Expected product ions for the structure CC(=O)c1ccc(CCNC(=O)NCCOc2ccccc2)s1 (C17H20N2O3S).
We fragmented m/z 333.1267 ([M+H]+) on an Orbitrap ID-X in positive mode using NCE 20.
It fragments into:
          MZ  rel_int [%]   Annotation
--------------------------------------
      44.049           12       C2H6N+
      87.055            6     C3H7N2O+
     138.091          100     C8H12NO+
     153.037            7      C8H9OS+
     170.063            5    C8H12NOS+
     239.085           10 C11H15N2O2S+
     291.116            2 C15H19N2O2S+
